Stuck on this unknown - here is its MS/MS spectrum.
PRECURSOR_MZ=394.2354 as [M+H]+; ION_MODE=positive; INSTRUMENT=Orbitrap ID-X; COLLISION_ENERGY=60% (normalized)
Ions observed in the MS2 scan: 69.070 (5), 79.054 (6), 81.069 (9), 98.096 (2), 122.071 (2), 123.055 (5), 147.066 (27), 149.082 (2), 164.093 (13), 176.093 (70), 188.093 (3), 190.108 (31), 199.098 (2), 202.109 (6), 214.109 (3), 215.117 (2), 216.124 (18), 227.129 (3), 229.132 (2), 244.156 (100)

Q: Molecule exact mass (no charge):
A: 393.2277
Q: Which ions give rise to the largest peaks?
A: 244.156 C13H18N5+, 216.124 C11H14N5+, 190.108 C9H12N5+, 176.093 C8H10N5+, 164.093 C7H10N5+, 147.066 C7H7N4+, 81.069 C6H9+, 79.054 C6H7+
Q: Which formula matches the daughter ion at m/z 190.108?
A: C9H12N5+
Q: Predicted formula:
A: C21H27N7O
Q: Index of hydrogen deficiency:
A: 12
Q: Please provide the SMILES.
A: Cc1nc(N2CCC(COc3cc(C4CCC4)ncn3)CC2)c2cnn(C)c2n1
